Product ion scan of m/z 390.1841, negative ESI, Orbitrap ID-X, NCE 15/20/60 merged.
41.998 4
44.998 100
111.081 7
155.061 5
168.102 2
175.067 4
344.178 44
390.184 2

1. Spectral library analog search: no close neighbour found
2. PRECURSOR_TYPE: [M+HCOO]-
3. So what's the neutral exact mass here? 345.1853
4. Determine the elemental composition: C19H24FN3O2
5. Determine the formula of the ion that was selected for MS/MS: C20H25FN3O4-
6. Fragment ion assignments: 344.178 C19H23FN3O2-; 175.067 C10H8FN2-; 155.061 C10H7N2-; 111.081 C7H11O-; 41.998 CNO-
7. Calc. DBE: 9
8. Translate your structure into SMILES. Cn1cc(-c2ccc(F)c(C(=O)NCC3(C)CCCCC3O)c2)cn1
